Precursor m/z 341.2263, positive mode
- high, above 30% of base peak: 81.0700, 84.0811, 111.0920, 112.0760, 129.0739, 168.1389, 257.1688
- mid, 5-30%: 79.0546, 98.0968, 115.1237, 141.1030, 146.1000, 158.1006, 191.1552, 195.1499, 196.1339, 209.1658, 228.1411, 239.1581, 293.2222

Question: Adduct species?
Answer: [M+H]+
Question: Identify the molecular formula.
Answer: C18H32N2O2S
Question: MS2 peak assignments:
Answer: 257.1688 C13H25N2OS+; 196.1339 C11H18NO2+; 168.1389 C10H18NO+; 129.0739 C7H13S+; 112.0760 C6H10NO+; 111.0920 C6H11N2+; 84.0811 C5H10N+; 81.0700 C6H9+
Question: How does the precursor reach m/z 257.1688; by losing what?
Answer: C5H8O
Question: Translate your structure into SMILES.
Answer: CSC1CCCC(NC(=O)C2CCCN(C(=O)C(C)(C)C)C2)C1
Question: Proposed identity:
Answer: 1-(2,2-dimethylpropanoyl)-N-[3-(methylsulfanyl)cyclohexyl]piperidine-3-carboxamide
Question: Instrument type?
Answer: Bruker timsTOF Pro 2
Question: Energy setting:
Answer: 40 eV
Question: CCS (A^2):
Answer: 184.1
